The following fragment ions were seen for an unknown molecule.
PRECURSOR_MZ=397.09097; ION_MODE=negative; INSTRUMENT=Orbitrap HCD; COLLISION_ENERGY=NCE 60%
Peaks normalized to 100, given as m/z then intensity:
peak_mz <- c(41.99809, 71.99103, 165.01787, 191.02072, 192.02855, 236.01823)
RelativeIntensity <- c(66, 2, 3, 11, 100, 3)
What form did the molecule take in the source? [M+Cl]-. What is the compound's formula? C17H19FN4O2S. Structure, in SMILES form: NC(=O)Nc1cc(-c2cccc(F)c2)sc1C(=O)NC1CCCNC1.
